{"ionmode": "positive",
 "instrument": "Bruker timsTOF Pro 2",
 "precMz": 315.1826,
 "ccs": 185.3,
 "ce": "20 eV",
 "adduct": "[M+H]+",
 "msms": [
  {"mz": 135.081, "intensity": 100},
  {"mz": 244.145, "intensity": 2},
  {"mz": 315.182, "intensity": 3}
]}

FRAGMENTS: 135.081 C9H11O+
FORMULA: C17H22N4O2
SMILES: COc1cc(CNC2CCN(c3cnn(C)c3)C2=O)ccc1C
